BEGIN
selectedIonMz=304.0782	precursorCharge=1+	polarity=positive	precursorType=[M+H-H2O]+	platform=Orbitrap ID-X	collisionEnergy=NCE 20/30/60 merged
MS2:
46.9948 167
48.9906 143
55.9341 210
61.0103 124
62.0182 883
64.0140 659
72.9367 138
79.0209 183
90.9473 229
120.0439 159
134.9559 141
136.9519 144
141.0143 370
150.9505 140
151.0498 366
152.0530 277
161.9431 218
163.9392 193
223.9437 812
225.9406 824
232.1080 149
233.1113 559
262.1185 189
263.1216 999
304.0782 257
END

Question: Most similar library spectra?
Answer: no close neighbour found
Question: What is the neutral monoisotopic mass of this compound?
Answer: 321.0813
Question: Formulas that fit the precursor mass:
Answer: C16H13F2NO4 (+0.7 ppm), C11H11N7O5 (-2.1 ppm), C10H19Cl2F2N3O2 (-2.3 ppm), C8H20FN3O5S2 (-4.2 ppm); 36 CHNOPSFCl formulas within 5 ppm
Question: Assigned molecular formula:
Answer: C16H13F2NO4
Question: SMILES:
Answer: COc1cc(CNC(=O)c2cc(F)ccc2F)ccc1C(=O)O
